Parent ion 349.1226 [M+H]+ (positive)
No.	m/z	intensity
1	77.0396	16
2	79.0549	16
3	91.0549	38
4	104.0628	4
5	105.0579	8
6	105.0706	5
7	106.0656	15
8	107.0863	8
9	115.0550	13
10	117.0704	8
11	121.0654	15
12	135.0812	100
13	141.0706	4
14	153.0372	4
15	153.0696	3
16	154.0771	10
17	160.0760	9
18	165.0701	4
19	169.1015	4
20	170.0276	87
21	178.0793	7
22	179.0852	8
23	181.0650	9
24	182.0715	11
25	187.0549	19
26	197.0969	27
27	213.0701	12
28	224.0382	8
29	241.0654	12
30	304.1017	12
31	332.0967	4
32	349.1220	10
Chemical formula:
C17H20N2O4S
Which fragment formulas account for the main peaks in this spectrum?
170.0276 C7H8NO2S+; 135.0812 C9H11O+; 91.0549 C7H7+; 79.0549 C6H7+; 77.0396 C6H5+
Can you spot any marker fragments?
91.0549 = benzyl/tropylium; 77.0396 = phenyl
Structure, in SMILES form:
c1(CNC(=O)C(C)Oc2cccc(C)c2)cccc(S(N)(=O)=O)c1
What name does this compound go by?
2-(3-methylphenoxy)-N-[(3-sulfamoylphenyl)methyl]propanamide
Instrument:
Bruker timsTOF Pro 2
Energy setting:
20/40/60 eV combined
CCS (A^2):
188.4
